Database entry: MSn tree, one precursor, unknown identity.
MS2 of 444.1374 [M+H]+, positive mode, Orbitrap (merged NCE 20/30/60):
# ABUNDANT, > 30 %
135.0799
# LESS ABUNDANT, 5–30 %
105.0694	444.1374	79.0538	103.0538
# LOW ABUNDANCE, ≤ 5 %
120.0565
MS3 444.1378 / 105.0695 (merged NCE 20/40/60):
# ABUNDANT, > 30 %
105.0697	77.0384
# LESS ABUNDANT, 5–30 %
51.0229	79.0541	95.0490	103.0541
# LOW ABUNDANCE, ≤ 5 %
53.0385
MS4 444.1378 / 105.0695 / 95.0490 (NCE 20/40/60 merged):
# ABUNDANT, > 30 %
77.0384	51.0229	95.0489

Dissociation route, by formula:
C25H22N3O3S+, minus C17H13N3O3S gives C8H9+
Best-fit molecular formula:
C25H21N3O3S
Which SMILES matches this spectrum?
c1cc(OC)ccc1CCn1c(-c2cccs2)nc2c(c(=O)c3ccccc3n2C)c1=O
